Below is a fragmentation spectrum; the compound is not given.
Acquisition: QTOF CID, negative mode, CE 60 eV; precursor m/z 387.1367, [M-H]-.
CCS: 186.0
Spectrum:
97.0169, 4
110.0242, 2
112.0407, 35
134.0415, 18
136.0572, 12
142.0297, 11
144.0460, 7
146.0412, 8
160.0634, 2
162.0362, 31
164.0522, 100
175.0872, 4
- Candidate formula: C20H21FN2O5
- Please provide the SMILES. Cc1oc(CN(C)C(=O)CCN2C(=O)CCc3cc(F)ccc32)cc1C(=O)O
